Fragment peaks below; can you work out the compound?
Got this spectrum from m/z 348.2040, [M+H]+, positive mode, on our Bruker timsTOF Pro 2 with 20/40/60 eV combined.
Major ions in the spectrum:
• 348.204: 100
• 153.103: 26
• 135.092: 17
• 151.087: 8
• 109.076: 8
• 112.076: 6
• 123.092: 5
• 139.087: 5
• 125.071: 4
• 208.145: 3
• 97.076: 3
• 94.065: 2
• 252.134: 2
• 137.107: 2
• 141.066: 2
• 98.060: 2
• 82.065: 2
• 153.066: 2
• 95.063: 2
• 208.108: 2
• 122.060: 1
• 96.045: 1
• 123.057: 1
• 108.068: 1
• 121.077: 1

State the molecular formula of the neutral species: C17H25N5O3
Candidate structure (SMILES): C1CN(Cc2cc(=O)n(C)c(=O)n2C)CC(Cn2nc(C)cc2C)O1
